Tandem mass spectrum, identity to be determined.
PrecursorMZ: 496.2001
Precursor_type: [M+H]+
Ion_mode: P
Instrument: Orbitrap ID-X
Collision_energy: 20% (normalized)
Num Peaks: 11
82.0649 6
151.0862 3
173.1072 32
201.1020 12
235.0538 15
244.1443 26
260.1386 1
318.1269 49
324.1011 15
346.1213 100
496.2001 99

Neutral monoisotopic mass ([M+H]+): 496.2001 - 1.0073 = 495.1928 Da
formula_candidates=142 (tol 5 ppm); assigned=C25H29N5O4S; error=-2.4 ppm; rdbe=14
Proposed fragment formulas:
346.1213 C17H20N3O3S+, loss of C8H10N2O
318.1269 C16H20N3O2S+, loss of C9H10N2O2
244.1443 C14H18N3O+, loss of C11H12N2O3S
235.0538 C11H11N2O2S+, loss of C14H19N3O2
173.1072 C11H13N2+, loss of C14H17N3O4S
Hit: 1-[(3,5-DIMETHYL-1-PHENYL-1H-PYRAZOL-4-YL)SULFONYL]-N-(4-ACETAMIDOPHENYL)PIPERIDINE-4-CARBOXAMIDE, C25H29N5O4S, CC(=O)Nc1ccc(NC(=O)C2CCN(S(=O)(=O)c3c(C)nn(-c4ccccc4)c3C)CC2)cc1
